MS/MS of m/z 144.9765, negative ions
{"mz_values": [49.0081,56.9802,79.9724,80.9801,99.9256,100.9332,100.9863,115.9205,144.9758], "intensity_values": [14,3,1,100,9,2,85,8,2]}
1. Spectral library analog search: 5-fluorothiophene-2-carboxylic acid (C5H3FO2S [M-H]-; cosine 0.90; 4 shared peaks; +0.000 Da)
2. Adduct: [M-H]-
3. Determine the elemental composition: C5H3FO2S
4. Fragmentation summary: 100.9863 C4H2FS-, 80.9801 C4HS-
5. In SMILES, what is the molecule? O=C(O)c1cc(F)cs1
6. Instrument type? Orbitrap ID-X, MSn scans merged into one pseudo-MS2
7. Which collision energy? stepped or merged NCE 15/20/40/60
